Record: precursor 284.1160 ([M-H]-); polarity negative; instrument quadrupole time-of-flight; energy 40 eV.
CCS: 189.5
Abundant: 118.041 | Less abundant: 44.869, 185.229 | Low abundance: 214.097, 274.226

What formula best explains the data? C14H15N5O2
Annotate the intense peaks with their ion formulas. 214.097 C12H12N3O-, 118.041 C6H4N3-
Candidate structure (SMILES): Cc1noc(C2OCCC2CNc2ccc(C#N)nc2)n1
